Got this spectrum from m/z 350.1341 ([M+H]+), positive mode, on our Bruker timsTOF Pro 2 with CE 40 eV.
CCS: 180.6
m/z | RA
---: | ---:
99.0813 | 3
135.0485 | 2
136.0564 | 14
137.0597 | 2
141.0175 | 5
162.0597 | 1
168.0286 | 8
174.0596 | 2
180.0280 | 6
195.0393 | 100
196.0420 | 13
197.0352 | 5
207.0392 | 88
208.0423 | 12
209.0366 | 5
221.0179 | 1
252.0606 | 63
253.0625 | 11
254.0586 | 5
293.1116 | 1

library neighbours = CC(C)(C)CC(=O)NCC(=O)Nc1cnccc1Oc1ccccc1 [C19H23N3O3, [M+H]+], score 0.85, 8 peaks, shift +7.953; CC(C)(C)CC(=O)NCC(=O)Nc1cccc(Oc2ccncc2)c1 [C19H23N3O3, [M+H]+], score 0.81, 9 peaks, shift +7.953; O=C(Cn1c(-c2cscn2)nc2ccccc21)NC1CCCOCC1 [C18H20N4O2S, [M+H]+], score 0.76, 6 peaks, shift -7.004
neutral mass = 349.1260
formula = C17H20FN3O2S
fragments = 252.0606 C11H11FN3OS+, 207.0392 C10H8FN2S+, 195.0393 C9H8FN2S+, 180.0280 C9H7FNS+, 99.0813 C6H11O+
smiles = CC(C)(C)CC(=O)NCC(=O)Nc1scnc1-c1ccc(F)cc1
name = N-({[4-(4-fluorophenyl)-1,3-thiazol-5-yl]carbamoyl}methyl)-3,3-dimethylbutanamide
